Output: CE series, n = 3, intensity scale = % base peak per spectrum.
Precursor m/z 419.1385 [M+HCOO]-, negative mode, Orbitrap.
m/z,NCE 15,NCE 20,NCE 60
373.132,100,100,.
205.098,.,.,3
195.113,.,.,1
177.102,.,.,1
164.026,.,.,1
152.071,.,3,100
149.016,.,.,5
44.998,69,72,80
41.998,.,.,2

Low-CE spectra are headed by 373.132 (C20H22ClN2O3-); high-CE spectra are headed by 152.071 (C8H10NO2-).
Give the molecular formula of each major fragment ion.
373.132 C20H22ClN2O3-, 152.071 C8H10NO2-
Deduce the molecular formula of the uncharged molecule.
C20H23ClN2O3
Write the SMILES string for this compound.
CC(C(=O)NC1CCc2cc(Cl)ccc21)N1C(=O)C2CCCCC2C1=O
